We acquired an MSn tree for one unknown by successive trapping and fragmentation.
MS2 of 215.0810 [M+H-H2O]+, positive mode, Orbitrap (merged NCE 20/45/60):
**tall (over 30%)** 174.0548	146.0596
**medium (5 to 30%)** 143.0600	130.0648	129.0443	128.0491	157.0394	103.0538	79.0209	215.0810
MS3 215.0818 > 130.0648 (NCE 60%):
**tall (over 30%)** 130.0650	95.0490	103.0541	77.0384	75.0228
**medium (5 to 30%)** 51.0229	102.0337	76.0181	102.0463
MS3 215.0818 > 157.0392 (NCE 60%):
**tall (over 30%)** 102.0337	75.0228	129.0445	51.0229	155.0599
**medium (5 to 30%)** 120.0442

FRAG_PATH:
C12H11N2O2+ -(C3H6O)-> C9H5N2O+
FORMULA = C12H12N2O3
SMILES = COc1ccc(C)cc1-n1ccc(C(=O)O)n1
NAME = 1-(2-methoxy-5-methylphenyl)-1H-pyrazole-3-carboxylic acid
